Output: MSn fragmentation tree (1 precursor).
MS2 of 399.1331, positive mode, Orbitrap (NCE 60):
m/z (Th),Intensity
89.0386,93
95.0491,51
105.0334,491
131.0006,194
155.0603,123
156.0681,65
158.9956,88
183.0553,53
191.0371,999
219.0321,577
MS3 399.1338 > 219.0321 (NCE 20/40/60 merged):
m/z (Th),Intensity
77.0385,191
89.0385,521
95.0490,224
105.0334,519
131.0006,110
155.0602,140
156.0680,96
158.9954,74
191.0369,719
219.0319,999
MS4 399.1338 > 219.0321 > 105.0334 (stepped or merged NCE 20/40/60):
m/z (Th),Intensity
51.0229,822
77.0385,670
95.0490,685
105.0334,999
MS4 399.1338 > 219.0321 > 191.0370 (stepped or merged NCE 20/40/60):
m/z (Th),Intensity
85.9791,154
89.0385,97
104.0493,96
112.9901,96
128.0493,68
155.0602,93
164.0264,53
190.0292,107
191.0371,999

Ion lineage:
C19H20ClN6O2+ -(C8H12N4O)-> C11H8ClN2O+ -(C4H3ClN2)-> C7H5O+
C19H20ClN6O2+ -(C8H12N4O)-> C11H8ClN2O+ -(CO)-> C10H8ClN2+
- Which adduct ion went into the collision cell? [M+H]+
- Elemental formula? C19H19ClN6O2
- What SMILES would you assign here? Cn1ncc2c1CCN(C(=O)c1ccc(Cn3cc(Cl)cn3)cc1)C2C(N)=O
